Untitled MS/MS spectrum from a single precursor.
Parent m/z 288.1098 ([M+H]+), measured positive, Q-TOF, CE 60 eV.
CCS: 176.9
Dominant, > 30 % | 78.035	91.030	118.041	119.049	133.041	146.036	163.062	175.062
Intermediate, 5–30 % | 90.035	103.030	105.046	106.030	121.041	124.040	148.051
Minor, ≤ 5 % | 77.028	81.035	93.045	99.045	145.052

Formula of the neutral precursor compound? C13H13N5O3
Canonical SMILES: O=C(NCC1(C(=O)O)CC1)c1ccc(-n2cncn2)nc1
Putative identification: 1-({[6-(1H-1,2,4-triazol-1-yl)pyridin-3-yl]formamido}methyl)cyclopropane-1-carboxylic acid
